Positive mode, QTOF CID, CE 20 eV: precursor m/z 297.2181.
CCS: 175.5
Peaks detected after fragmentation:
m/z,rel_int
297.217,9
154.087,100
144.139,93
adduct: [M+H]+
candidate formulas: C16H28N2O3 (+2.8 ppm), C11H29ClN6O (+5.7 ppm), C10H29N6O2P (+6.3 ppm); 11 CHNOPSFCl formulas within 10 ppm
formula: C16H28N2O3
groups: amide, lactam, alcohol, piperidine
smiles: O=C1NCCCCC1CC(=O)N1CCC(CCCO)CC1
